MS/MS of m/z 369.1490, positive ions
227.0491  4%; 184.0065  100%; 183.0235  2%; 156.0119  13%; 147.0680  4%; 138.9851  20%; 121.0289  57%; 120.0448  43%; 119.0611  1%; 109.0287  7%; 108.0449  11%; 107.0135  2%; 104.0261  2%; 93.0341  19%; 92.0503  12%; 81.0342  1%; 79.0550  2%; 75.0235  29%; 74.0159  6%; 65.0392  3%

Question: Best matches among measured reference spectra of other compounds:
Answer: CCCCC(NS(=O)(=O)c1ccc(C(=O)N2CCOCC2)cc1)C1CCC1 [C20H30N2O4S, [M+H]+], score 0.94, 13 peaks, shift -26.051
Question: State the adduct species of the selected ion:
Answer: [M+H]+
Question: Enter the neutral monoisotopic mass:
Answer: 368.1406
Question: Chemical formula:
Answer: C17H24N2O5S
Question: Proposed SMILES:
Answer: NS(=O)(=O)c1ccc(C(=O)N2CCOCC2C2CCCCC2O)cc1
Question: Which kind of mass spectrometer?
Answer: Bruker timsTOF Pro 2
Question: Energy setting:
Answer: 60 eV
Question: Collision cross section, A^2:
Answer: 190.7
